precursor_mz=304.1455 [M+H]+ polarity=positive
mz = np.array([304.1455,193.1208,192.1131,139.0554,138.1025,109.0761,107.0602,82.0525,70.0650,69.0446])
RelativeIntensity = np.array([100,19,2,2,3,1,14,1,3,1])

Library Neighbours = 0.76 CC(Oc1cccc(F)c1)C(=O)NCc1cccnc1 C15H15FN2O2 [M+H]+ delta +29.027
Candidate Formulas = C16H18FN3O2 (-0.3 ppm), C17H22NO2P (-2.0 ppm), C10H24Cl2FN5 (-3.5 ppm), C19H17N3O (+3.5 ppm), C11H18F5N3O (+4.0 ppm); 15 CHNOPSFCl formulas within 5 ppm
Formula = C16H18FN3O2
Groups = amide; benzene ring; imidazole; aryl fluoride
Smiles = CC(Oc1ccccc1F)C(=O)N1CC(Cn2ccnc2)C1
Name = 2-(2-fluorophenoxy)-1-{3-[(1H-imidazol-1-yl)methyl]azetidin-1-yl}propan-1-one
Instrument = Orbitrap ID-X
Collision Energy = NCE 20%
